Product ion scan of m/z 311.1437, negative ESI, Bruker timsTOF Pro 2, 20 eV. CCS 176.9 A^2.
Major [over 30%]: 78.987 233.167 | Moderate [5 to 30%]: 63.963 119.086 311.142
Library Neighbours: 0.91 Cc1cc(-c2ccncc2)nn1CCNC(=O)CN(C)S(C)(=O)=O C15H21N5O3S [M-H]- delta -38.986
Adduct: [M-H]-
Candidate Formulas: C15H24N2O3S (+0.7 ppm), C15H21F5O (-0.9 ppm), C13H26F2N2S2 (+1.4 ppm), C10H25ClN6OS (+3.4 ppm), C17H25ClO3 (+5.6 ppm); 35 CHNOPSFCl formulas within 10 ppm
Formula: C15H24N2O3S
Fragments: 233.167 C14H21N2O-, 119.086 C9H11-, 78.987 CH3O2S-, 63.963 O2S-
Smiles: Cc1ccc(CC(C)NC(=O)CN(C)S(C)(=O)=O)c(C)c1
